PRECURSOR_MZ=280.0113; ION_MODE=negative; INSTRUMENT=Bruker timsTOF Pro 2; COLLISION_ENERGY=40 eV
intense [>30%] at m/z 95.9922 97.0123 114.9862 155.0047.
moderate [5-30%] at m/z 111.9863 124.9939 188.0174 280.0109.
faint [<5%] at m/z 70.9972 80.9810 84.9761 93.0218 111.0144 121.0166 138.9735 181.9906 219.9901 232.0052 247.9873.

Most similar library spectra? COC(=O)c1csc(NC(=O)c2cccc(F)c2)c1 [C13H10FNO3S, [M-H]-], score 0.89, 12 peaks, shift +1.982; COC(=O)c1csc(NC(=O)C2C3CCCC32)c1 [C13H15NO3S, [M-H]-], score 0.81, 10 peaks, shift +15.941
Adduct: [M-H]-
Possible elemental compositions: C12H11NO3S2 (+1.9 ppm), C11H8ClN3O4 (-6.3 ppm), C12H8FNO4S (+9.9 ppm); 43 CHNOPSFCl formulas within 10 ppm
What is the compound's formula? C12H11NO3S2
Structure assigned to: methyl 5-(4-methylthiophene-3-amido)thiophene-3-carboxylate
In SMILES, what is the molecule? COC(=O)c1csc(NC(=O)c2cscc2C)c1
